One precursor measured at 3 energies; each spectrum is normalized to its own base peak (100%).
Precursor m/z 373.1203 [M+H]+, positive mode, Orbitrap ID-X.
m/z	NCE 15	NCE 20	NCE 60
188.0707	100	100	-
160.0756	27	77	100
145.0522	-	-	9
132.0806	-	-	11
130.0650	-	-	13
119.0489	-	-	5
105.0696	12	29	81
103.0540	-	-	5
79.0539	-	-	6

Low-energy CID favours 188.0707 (C11H10NO2+), whereas high-energy CID favours 160.0756 (C10H10NO+).
1. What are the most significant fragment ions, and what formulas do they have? 188.0707 C11H10NO2+, 160.0756 C10H10NO+, 132.0806 C9H10N+, 130.0650 C9H8N+, 105.0696 C8H9+
2. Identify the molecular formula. C19H20N2O4S
3. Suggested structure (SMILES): c1cccc(C)c1CS(=O)(=O)NC(=O)CN1CCc2ccccc2C1=O
